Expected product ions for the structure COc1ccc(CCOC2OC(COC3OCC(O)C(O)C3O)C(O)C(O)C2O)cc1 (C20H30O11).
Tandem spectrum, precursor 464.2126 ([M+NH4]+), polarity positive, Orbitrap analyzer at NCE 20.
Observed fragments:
267.1229:12[C14H19O5+] 259.0813:17[C11H15O7+] 249.1122:16[C14H17O4+] 241.0709:10[C11H13O6+] 231.1018:11[C14H15O3+] 223.0603:8[C11H11O5+] 163.0601:16[C6H11O5+] 153.0908:9[C9H13O2+] 145.0494:31[C6H9O4+] 135.0803:100[C9H11O+] 133.0493:29[C5H9O4+] 127.0387:13[C6H7O3+] 115.0388:13[C5H7O3+] 97.0282:14[C5H5O2+] 85.0282:16[C4H5O2+] 73.0282:10[C3H5O2+]
